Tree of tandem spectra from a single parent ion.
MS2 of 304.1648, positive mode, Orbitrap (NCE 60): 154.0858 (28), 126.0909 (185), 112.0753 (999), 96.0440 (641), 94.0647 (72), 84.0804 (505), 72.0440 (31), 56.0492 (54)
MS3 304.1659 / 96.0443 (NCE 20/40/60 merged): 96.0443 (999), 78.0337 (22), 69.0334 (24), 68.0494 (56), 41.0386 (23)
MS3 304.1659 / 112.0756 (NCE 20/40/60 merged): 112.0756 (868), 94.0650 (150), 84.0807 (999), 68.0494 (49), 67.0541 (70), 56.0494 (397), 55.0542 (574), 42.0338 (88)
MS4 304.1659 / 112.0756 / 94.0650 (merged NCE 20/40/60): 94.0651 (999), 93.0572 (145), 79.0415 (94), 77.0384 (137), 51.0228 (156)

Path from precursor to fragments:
C16H22N3O3+, minus C11H16N2O2 gives C5H6NO+
C16H22N3O3+, minus C10H12N2O2 gives C6H10NO+, minus H2O gives C6H8N+
adduct: [M+H]+
formula: C16H21N3O3
smiles: CC(=O)N1CCC(C(=O)N2CC(Oc3ccncc3)C2)CC1
